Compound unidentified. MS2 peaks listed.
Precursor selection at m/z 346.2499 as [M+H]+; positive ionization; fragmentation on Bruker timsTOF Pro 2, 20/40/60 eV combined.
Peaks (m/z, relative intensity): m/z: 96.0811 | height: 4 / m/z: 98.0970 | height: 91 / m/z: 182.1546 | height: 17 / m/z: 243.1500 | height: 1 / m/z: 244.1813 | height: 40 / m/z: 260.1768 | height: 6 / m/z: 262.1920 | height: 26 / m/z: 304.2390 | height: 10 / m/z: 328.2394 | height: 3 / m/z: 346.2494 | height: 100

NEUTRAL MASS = 345.2416
PRECURSOR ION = C20H32N3O2+
FRAGMENTS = 262.1920 C15H24N3O+; 244.1813 C15H22N3+; 98.0970 C6H12N+
FORMULA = C20H31N3O2
RDBE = 7
GROUPS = amide; aniline nitrogen; benzene ring; piperidine
SMILES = CC(=O)Nc1cc(NCC2CCN(C(=O)C(C)(C)C)CC2)ccc1C
